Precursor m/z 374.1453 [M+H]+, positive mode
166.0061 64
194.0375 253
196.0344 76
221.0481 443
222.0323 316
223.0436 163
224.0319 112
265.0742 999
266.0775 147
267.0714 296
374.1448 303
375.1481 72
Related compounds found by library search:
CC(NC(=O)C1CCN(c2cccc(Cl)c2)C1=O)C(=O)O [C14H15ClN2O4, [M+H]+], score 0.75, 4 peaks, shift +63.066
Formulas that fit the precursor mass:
C20H24ClN3S (+0.2 ppm), C10H22ClF2N9S (+1.3 ppm), C17H22ClF2N3O2 (+3.1 ppm); 86 CHNOPSFCl formulas within 10 ppm
What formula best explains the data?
C17H22ClF2N3O2
Deduce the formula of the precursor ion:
C17H23ClF2N3O2+
Q: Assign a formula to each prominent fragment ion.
265.0742 C13H14ClN2O2+; 222.0323 C11H9ClNO2+; 221.0481 C11H10ClN2O+
Molecular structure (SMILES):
CCN(CCNC(=O)c1cc(N2CCCC2=O)ccc1Cl)CC(F)F
MS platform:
Bruker timsTOF Pro 2
Which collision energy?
stepped 20/40/60 eV
CCS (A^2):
185.9
